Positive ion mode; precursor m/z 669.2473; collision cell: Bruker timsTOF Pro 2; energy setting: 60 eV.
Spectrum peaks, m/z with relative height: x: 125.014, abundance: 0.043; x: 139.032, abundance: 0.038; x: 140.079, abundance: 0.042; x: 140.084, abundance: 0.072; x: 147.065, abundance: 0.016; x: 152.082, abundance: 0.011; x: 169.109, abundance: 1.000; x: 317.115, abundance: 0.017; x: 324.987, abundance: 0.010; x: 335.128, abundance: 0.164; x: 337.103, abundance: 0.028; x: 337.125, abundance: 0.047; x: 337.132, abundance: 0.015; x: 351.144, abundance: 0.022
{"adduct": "[2M+H]+", "formula": "C16H19ClN4O2", "rdbe": "9", "smiles": "C1CC(c2nc(=O)[nH][nH]2)CN(C(=O)CCc2ccc(Cl)cc2)C1"}
